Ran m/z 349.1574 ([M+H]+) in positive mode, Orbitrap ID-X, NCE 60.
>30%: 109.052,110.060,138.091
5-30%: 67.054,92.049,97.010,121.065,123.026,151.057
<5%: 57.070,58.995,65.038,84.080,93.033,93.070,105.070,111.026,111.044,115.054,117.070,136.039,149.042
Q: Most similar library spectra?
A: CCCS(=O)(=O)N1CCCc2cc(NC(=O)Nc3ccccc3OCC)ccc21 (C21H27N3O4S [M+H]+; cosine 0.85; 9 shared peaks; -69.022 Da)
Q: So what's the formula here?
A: C18H24N2O3S
Q: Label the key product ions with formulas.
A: 138.091 C8H12NO+; 110.060 C6H8NO+; 109.052 C6H7NO+
Q: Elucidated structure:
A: N(C(=O)NCCC(CCO)c1cccs1)c1ccccc1OCC
